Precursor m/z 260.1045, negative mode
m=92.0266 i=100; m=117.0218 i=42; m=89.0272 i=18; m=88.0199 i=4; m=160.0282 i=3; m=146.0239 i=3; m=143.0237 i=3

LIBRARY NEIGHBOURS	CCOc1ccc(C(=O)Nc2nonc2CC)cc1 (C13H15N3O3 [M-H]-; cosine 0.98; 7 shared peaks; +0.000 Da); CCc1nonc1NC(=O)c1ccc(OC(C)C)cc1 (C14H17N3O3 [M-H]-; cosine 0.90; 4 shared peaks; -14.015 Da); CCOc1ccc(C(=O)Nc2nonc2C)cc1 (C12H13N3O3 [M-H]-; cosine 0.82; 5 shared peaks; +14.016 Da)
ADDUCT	[M-H]-
NEUTRAL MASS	261.1113
FORMULA	C13H15N3O3
FRAGMENTS	117.0218 C7H3NO-, 89.0272 C6H3N-, 88.0199 C6H2N-
RDBE	8
SMILES	CCCOc1ccc(C(=O)Nc2nonc2C)cc1
INSTRUMENT	Bruker timsTOF Pro 2
COLLISION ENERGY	60 eV
CCS	166.2
